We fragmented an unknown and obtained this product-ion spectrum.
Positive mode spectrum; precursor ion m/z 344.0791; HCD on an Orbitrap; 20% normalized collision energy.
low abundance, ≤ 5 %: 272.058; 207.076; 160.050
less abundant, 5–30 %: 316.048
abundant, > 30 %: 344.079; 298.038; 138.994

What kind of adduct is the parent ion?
[M+H]+
State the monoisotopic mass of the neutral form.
343.0724
Candidate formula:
C17H14ClN3O3
Double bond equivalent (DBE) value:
12
Does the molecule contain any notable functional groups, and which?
ester, amide, benzene ring, pyridine, pyrazole, aryl chloride
Give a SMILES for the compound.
CCOC(=O)c1cnn2ccc(NC(=O)c3ccccc3Cl)cc12
